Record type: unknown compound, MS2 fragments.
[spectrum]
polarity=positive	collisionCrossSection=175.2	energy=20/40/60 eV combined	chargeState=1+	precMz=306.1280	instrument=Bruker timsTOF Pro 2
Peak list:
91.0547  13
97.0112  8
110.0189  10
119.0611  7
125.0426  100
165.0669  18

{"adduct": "[M+H]+", "precursor_ion": "C15H20N3O2S+", "fragments": "165.0669 C8H9N2O2+, 125.0426 C7H9S+, 110.0189 C6H6S+", "formula": "C15H19N3O2S", "name": "N-[(5-ethylthiophen-2-yl)methyl]-3-(oxolan-3-yl)-1H-pyrazole-4-carboxamide", "smiles": "C1COCC1c1n[nH]cc1C(=O)NCc1ccc(CC)s1"}
